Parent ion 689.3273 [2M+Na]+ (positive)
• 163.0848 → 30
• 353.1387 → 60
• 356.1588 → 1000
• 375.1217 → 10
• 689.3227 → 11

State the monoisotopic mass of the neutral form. 333.1689. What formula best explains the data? C17H23N3O4. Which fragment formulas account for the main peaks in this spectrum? 356.1588 C17H23N3NaO4+, 163.0848 C7H12N2NaO+. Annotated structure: COC(=O)c1c(CC)[nH]c(C(=O)N2C3CCC2CC(=O)NC3)c1C. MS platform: Bruker timsTOF Pro 2. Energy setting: stepped 20/40/60 eV. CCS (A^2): 248.8.
